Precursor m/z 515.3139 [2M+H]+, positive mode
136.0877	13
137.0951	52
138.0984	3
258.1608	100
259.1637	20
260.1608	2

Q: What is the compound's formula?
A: C15H19N3O
Q: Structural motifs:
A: benzene ring
Q: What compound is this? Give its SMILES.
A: CCc1ccccc1OCc1nnc2n1CCCC2
Q: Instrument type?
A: Bruker timsTOF Pro 2
Q: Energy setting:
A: stepped 20/40/60 eV
Q: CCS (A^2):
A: 232.4
